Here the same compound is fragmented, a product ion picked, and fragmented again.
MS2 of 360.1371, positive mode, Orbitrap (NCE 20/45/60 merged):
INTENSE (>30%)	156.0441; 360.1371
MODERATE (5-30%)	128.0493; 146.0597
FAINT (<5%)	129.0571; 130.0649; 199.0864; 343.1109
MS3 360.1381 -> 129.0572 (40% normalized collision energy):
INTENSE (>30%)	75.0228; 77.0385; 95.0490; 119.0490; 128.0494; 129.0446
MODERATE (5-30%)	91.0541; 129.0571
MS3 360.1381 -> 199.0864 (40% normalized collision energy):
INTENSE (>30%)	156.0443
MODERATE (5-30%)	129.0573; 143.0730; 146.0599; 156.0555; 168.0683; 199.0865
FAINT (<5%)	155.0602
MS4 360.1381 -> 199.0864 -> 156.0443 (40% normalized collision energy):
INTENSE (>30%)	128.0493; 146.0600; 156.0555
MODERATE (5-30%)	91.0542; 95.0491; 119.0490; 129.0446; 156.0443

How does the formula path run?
C18H22N3O3S+ -(C9H15N2O3S)-> C9H7N+
C18H22N3O3S+ -(C6H11NO2S)-> C12H11N2O+ -(C2H5N)-> C10H6NO+
adduct	[M+H]+
formula	C18H21N3O3S
name	9-imino-4-(isoquinoline-7-carbonyl)-1-oxa-9lambda6-thia-4-azaspiro[5.5]undecan-9-one
smiles	C1CN(C(=O)c2ccc3ccncc3c2)CC2(CCS(=N)(=O)CC2)O1
